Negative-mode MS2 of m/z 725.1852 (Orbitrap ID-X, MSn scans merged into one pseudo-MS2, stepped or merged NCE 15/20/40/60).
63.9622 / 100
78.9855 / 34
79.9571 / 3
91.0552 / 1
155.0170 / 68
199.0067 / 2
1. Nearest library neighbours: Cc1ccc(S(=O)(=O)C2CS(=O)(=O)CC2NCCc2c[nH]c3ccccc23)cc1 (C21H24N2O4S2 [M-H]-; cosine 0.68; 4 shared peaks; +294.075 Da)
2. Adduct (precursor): [M+HCOO]-
3. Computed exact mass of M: 680.1862
4. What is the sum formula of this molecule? C34H36N2O9S2
5. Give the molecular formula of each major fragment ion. 155.0170 C7H7O2S-; 78.9855 CH3O2S-; 63.9622 O2S-
6. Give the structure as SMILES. COC(=O)CN(c1ccc(CN(c2ccc(OCc3ccc(C)cc3)c(C(=O)OC)c2)S(=O)(=O)Cc2ccccc2)cc1)S(C)(=O)=O
7. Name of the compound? PTP1B-IN-2
